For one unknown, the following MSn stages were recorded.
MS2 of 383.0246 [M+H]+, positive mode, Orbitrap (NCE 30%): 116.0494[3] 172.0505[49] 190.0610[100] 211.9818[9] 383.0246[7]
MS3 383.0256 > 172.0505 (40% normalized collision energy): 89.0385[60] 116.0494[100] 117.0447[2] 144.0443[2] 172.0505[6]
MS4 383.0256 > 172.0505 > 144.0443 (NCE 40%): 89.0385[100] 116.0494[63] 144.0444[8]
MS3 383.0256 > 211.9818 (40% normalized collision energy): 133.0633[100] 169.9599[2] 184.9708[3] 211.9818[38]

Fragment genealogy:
C16H12BrN6O+ -(C7H6BrN3)-> C9H6N3O+ -(N2)-> C9H6NO+
C16H12BrN6O+ -(C9H5N3O)-> C7H7BrN3+
Suggest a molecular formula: C16H11BrN6O
Putative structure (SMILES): O=C(Nc1n[nH]c2cc(Br)ccc12)c1cc(-c2cccnc2)n[nH]1
